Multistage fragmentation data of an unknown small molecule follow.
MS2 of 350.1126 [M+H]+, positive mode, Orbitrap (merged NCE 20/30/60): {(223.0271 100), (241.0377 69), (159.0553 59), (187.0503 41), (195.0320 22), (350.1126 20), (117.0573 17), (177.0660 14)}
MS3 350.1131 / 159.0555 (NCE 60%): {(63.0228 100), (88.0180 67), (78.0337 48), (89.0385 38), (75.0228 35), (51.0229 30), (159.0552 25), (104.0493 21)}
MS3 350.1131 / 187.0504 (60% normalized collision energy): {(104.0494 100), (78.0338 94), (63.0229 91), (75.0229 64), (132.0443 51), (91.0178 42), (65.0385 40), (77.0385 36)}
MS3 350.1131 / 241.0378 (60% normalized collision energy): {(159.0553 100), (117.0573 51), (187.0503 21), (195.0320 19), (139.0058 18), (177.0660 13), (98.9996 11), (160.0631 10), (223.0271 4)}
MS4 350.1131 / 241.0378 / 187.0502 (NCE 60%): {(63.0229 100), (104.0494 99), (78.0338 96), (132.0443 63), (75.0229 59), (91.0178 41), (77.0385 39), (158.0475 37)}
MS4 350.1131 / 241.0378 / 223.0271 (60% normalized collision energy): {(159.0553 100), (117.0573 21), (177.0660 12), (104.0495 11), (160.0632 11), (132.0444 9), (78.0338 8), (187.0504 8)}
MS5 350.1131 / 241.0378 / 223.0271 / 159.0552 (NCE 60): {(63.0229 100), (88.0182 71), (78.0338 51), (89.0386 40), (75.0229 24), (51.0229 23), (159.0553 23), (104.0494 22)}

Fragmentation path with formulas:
C14H17ClN7O2+, minus C5H10ClN5O gives C9H7N2O+
C14H17ClN7O2+, minus C4H10ClN5 gives C10H7N2O2+
formula: C14H16ClN7O2
smiles: CN(C)c1n[nH]c(NC(=O)c2ccc(Cl)c(N3CCNC3=O)c2)n1
